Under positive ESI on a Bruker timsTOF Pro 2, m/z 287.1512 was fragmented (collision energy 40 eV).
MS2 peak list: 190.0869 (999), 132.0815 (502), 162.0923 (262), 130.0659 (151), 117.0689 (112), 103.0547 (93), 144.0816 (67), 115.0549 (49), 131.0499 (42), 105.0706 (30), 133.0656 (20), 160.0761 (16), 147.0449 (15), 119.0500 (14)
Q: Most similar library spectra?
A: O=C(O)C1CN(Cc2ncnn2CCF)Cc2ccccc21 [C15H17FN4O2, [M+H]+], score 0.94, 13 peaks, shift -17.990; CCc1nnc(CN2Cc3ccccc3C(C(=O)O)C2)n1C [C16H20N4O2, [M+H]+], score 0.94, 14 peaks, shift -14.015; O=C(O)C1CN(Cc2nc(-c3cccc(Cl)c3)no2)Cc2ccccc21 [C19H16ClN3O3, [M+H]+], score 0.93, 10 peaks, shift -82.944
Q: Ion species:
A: [M+H]+
Q: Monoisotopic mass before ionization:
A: 286.1430
Q: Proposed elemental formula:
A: C15H18N4O2
Q: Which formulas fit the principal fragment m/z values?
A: 190.0869 C11H12NO2+; 162.0923 C10H12NO+; 144.0816 C10H10N+; 132.0815 C9H10N+; 130.0659 C9H8N+; 117.0689 C9H9+; 115.0549 C9H7+; 103.0547 C8H7+
Q: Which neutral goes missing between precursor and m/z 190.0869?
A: C4H7N3
Q: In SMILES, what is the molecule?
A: CCn1ncnc1CN1Cc2ccccc2C(C(=O)O)C1
